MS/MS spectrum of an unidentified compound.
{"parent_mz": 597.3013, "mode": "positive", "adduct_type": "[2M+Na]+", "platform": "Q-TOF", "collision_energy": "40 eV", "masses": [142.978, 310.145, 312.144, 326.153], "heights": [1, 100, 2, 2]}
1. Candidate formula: C14H25NO3S
2. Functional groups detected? amide, sulfone, piperidine
3. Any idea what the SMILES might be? CC1CCCN(C(=O)CCS(=O)(=O)C2CCCC2)C1
